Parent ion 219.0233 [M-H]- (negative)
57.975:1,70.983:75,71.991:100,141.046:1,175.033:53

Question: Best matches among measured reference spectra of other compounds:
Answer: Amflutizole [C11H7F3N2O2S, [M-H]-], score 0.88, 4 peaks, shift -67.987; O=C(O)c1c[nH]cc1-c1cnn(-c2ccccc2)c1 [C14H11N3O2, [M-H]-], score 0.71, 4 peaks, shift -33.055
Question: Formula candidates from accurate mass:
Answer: C10H8N2O2S (-0.3 ppm), C9H10ClFO3 (+1.5 ppm), C5H11F2O5P (-2.9 ppm), C6H11ClF2O4 (-3.7 ppm), C7H6F2N2O4 (+4.6 ppm); 11 CHNOPSFCl formulas within 5 ppm
Question: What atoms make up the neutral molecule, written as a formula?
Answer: C10H8N2O2S
Question: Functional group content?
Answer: carboxylic acid, benzene ring
Question: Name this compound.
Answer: 4-amino-3-phenyl-1,2-thiazole-5-carboxylic acid
Question: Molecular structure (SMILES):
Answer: Nc1c(-c2ccccc2)nsc1C(=O)O
Question: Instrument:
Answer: Orbitrap ID-X, MSn scans merged into one pseudo-MS2
Question: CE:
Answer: NCE 15/20/40/60 merged
